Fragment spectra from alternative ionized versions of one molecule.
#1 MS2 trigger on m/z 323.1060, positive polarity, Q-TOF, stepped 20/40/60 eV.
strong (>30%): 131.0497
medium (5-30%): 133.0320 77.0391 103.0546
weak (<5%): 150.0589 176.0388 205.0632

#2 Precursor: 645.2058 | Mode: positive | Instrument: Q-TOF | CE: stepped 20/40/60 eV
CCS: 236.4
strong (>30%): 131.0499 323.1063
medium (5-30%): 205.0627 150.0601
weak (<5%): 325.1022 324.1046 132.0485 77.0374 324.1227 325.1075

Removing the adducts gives 322.0987 from 323.1060 as [M+H]+; 322.0993 from 645.2058 as [2M+H]+.
formula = C15H18N2O4S
fragments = from the [M+H]+ precursor, 150.0589 C5H12NO2S+, 133.0320 C5H9O2S+, 131.0497 C9H7O+, 103.0546 C8H7+, 77.0391 C6H5+
smiles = O=C(NCc1cc2ccccc2o1)NCC1CCS(=O)(=O)C1
